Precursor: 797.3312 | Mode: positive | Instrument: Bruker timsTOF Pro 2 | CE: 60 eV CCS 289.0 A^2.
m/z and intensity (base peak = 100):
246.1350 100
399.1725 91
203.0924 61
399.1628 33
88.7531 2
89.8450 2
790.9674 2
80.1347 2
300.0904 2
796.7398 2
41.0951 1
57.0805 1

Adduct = [2M+H]+
Formula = C20H23ClN6O
Fragments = 246.1350 C12H16N5O+; 203.0924 C10H11N4O+
Smiles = Cc1nn(C)c(C)c1-c1cc(C(=O)N2CCNCC2c2cccc(Cl)c2)[nH]n1
